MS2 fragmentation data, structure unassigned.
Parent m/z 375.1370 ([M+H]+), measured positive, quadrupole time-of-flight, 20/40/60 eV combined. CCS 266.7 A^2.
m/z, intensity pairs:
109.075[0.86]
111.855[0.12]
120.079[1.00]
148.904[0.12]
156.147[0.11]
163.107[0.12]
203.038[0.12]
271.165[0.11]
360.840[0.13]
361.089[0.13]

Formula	C19H22N2O4S
Smiles	Cc1cc(CNC(=O)C2(O)CCc3ccccc3C2)ccc1S(N)(=O)=O
Name	2-hydroxy-N-[(3-methyl-4-sulfamoylphenyl)methyl]-1,2,3,4-tetrahydronaphthalene-2-carboxamide
